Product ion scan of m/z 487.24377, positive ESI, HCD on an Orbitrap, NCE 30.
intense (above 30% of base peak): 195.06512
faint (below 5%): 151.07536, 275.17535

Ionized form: [M+H]+
What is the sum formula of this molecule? C26H34N2O7
Fragment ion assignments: 275.17535 C16H23N2O2+, 195.06512 C10H11O4+, 151.07536 C9H11O2+
What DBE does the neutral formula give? 11
Detected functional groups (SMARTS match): amide, methoxy, benzene ring, piperidine
Please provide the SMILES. COc1cc(CNC(=O)C2(C)CCN(C(=O)c3cc(OC)c(OC)c(OC)c3)CC2)cc(OC)c1
What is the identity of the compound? N-[(3,5-DIMETHOXYPHENYL)METHYL]-4-METHYL-1-(3,4,5-TRIMETHOXYBENZOYL)PIPERIDINE-4-CARBOXAMIDE
